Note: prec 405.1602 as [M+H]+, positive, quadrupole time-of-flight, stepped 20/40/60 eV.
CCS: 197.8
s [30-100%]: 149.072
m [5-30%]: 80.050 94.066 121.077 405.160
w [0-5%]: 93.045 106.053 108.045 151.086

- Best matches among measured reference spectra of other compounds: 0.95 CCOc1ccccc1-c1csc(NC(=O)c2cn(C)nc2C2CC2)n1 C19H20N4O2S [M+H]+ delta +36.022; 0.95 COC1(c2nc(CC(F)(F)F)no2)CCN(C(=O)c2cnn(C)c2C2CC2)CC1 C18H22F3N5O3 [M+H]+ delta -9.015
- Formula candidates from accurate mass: C24H21FN2O3 (-1.7 ppm), C19H24N4O4S (+2.7 ppm), C16H28ClF3N2O2S (+4.2 ppm), C18H30Cl2N4S (-9.6 ppm); 149 CHNOPSFCl formulas within 10 ppm
- What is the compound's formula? C19H24N4O4S
- Peak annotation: 151.086 C8H11N2O+; 149.072 C8H9N2O+; 121.077 C7H9N2+; 80.050 C5H6N+
- From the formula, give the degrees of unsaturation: 10
- Give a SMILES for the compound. COc1ccc(S(=O)(=O)N2CCN(C(=O)c3cn(C)nc3C3CC3)CC2)cc1
